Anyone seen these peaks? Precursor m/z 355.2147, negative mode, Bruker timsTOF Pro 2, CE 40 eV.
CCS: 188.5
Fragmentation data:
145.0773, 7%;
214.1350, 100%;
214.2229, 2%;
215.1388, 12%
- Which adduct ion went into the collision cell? [M-H]-
- Exact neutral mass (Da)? 356.2212
- Top-ranked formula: C20H28N4O2
- Major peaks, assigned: 214.1350 C13H16N3-, 145.0773 C9H9N2-
- Hydrogen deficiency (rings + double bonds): 9
- Give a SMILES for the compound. CCNC(=O)CCCC(=O)N1CCCC(c2nc3ccc(C)cc3[nH]2)C1
